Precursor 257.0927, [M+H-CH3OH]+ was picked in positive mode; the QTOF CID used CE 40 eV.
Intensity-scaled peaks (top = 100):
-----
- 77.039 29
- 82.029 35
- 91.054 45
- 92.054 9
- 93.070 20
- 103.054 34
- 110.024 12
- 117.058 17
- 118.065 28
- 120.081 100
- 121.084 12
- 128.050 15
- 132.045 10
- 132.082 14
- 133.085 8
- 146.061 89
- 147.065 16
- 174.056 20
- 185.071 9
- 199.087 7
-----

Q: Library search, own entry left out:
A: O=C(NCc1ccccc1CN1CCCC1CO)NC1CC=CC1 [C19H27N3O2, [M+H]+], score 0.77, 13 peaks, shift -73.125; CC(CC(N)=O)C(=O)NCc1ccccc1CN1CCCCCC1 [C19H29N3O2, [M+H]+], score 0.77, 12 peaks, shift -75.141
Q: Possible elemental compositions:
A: C7H18ClFN6O3 (+1.2 ppm), C15H16N2O4 (+2.2 ppm), C18H15F3 (-3.3 ppm), C12H20ClF3O2 (+4.3 ppm), C13H13FN6O (-6.4 ppm); 38 CHNOPSFCl formulas within 10 ppm
Q: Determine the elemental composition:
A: C15H16N2O4
Q: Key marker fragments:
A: 77.039 = phenyl
Q: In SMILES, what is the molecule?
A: O=C(OC)c1cc(NC(=O)Cc2ccon2)cc(C)c1C
